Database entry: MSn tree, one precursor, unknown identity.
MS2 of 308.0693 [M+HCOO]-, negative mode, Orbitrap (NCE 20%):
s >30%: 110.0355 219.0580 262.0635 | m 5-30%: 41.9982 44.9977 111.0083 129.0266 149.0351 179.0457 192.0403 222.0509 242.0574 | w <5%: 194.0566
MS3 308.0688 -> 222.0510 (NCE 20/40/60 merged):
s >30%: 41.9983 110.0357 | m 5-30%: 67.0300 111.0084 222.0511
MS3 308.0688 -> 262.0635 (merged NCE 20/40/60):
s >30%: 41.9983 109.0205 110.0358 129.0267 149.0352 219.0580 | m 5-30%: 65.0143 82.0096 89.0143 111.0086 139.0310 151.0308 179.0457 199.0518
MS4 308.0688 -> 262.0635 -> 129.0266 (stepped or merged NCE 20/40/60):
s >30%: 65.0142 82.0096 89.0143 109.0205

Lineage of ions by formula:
C10H12F2N3O6- -(CH4F2O2)-> C9H8N3O4-
C10H12F2N3O6- -(CH2O2)-> C9H10F2N3O4- -(C4H7NO4)-> C5H3F2N2-
formula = C9H11F2N3O4
smiles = Nc1ccn(C2OC(CO)C(O)C2(F)F)c(=O)n1
name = gemcitabine
main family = Trichocomaceae
